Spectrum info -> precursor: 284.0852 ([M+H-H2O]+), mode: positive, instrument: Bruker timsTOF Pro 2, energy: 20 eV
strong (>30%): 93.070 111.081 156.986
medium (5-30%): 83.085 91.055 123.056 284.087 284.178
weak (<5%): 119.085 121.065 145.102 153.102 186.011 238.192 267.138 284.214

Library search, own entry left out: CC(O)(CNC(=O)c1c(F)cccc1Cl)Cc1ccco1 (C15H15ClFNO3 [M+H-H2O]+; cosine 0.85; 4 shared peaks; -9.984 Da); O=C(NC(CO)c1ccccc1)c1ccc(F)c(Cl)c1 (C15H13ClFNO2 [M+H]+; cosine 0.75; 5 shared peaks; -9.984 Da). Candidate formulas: C14H17ClFNO3 (+1.3 ppm), C12H13F2N3O4 (+3.6 ppm), C11H21ClFNO3S (-9.9 ppm); 45 CHNOPSFCl formulas within 10 ppm. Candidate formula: C14H17ClFNO3. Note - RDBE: 6. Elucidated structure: CC(C)CC(CNC(=O)c1cccc(F)c1Cl)C(=O)O.
